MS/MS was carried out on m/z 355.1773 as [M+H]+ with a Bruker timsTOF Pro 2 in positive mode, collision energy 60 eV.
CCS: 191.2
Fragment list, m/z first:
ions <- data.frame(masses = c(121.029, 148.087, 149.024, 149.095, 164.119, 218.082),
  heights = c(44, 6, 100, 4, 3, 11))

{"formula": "C19H22N4O3", "groups": "amide; benzene ring; piperazine; pyrimidine", "smiles": "CC(C)c1cc(N2CCN(C(=O)c3ccc4c(c3)OCO4)CC2)ncn1", "name": "4-[4-(1,3-dioxaindane-5-carbonyl)piperazin-1-yl]-6-(propan-2-yl)pyrimidine"}
